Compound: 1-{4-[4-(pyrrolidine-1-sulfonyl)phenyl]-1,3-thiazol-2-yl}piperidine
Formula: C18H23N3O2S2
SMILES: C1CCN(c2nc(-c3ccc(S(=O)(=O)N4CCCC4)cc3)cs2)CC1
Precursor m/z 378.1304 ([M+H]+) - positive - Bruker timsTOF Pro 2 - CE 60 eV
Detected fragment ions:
102.046:6
134.019:7
188.047:16
189.051:9
215.064:11 C12H11N2S+
243.095:7 C14H15N2S+
244.103:100 C14H16N2S+
246.101:7
Ion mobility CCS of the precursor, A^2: 198.7
